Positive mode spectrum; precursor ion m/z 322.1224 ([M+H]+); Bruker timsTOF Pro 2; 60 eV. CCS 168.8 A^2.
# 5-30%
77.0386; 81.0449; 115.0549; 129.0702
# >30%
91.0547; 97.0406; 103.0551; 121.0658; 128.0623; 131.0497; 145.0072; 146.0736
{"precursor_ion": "C15H20N3O3S+", "diagnostic_ions": "91.0547 = benzyl/tropylium; 77.0386 = phenyl", "formula": "C15H19N3O3S", "rdbe": "8", "smiles": "c1(OC)ccccc1C1CCN(S(=O)(=O)c2cn[nH]c2C)C1"}
